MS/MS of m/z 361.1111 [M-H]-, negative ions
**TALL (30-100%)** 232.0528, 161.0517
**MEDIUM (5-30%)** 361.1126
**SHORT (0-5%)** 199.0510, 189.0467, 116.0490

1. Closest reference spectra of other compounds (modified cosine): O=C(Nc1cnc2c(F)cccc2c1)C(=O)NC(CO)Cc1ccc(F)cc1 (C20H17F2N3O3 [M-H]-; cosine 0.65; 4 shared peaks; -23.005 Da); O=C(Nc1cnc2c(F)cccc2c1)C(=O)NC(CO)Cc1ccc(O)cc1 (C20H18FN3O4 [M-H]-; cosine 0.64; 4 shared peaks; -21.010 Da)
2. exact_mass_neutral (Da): 362.1179
3. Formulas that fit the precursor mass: C14H20ClF5N2O (-0.2 ppm), C20H15FN4O2 (+1.3 ppm), C13H12F2N10O (+5.6 ppm), C10H25Cl2N6O2P (+8.3 ppm); 113 CHNOPSFCl formulas within 10 ppm
4. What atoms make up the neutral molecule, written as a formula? C20H15FN4O2
5. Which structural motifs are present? amide, nitrile, benzene ring, pyridine, aryl fluoride
6. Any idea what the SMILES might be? N#Cc1ccc(CCNC(=O)C(=O)Nc2cnc3c(F)cccc3c2)cc1
7. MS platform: Bruker timsTOF Pro 2
8. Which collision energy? 20 eV
9. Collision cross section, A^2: 194.3
